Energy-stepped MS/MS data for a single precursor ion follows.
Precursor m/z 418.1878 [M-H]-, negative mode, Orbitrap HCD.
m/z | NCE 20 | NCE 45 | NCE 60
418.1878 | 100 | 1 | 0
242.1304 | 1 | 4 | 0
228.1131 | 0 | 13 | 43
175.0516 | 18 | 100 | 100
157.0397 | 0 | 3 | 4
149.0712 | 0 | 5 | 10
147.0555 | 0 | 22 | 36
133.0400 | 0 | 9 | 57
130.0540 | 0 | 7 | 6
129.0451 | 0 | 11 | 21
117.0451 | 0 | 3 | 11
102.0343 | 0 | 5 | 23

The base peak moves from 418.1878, C23H24N5O3-, at the lowest energy to 175.0516, C9H7N2O2-, at the highest.
{"formula": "C23H25N5O3", "smiles": "CC(=O)Nc1ccc(NC(=O)Cn2nc(C(=O)N3CCCCC3)c3ccccc32)cc1", "name": "N-(4-ACETAMIDOPHENYL)-2-[3-(PIPERIDINE-1-CARBONYL)-1H-INDAZOL-1-YL]ACETAMIDE"}
